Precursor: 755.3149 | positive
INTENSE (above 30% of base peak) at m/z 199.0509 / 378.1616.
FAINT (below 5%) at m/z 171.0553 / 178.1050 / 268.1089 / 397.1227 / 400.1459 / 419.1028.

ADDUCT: [2M+H]+
FORMULA: C22H20FN3O2
SMILES: O=C(c1cccc(Oc2cnccn2)c1)N1CCCC1Cc1cccc(F)c1
INSTRUMENT: Bruker timsTOF Pro 2
COLLISION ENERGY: 60 eV
CCS: 266.3
